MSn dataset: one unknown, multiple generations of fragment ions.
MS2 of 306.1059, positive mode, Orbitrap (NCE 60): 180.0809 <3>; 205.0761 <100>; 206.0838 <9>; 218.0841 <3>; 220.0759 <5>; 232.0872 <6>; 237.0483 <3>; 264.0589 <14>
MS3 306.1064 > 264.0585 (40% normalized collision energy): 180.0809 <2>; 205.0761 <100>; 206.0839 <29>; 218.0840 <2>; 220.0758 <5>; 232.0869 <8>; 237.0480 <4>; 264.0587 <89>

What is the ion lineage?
C18H16N3S+ -(C3H6)-> C15H10N3S+
adduct	[M+H]+
formula	C18H15N3S
smiles	CCCSc1nnc2c3ccccc3c3ccccc3c2n1
